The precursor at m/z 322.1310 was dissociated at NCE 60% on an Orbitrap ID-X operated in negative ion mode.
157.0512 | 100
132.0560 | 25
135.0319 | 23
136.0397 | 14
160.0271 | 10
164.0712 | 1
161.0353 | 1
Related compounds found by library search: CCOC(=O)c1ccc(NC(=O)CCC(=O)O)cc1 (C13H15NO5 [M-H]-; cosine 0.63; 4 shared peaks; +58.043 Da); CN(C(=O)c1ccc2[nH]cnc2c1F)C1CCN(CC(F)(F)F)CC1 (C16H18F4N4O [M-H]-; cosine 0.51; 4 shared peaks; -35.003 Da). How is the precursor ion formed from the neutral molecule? [M-H]-. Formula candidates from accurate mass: C17H17N5O2 (+0.2 ppm), C12H17F4N5O (+4.2 ppm), C14H23F2NO3S (+5.0 ppm); 18 CHNOPSFCl formulas within 5 ppm. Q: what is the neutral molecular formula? C17H17N5O2. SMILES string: CCOc1cc(C2N=C(N)Nc3nc4ccccc4n32)ccc1O.
